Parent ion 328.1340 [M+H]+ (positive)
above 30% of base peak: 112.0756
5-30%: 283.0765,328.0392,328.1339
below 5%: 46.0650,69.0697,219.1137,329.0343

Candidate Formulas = C15H17N7S (+0.3 ppm), C16H23Cl2N3 (-0.5 ppm), C11H22FN3O5S (+0.9 ppm), C10H21N3O9 (-3.2 ppm), C14H21N3O4S (+4.4 ppm); 25 CHNOPSFCl formulas within 5 ppm
Formula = C14H21N3O4S
Fragments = 283.0765 C12H15N2O4S+; 112.0756 C6H10NO+; 69.0697 C5H9+
Neutral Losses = C2H7N (dimethylamine or ethylamine) to 283.0765
Name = 3-((Dimethylsulfamoyl)amino)phenyl piperidine-1-carboxylate
Smiles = CN(C)S(=O)(=O)Nc1cccc(OC(=O)N2CCCCC2)c1
Instrument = Orbitrap ID-X
Collision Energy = NCE 20
